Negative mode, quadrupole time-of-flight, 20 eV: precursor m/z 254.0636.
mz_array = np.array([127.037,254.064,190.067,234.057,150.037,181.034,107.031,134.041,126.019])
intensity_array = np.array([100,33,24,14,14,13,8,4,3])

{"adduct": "[M-H]-", "formula": "C12H11F2NO3", "smiles": "Cc1cc(F)c(C(=O)NC2(C(=O)O)CC2)cc1F"}
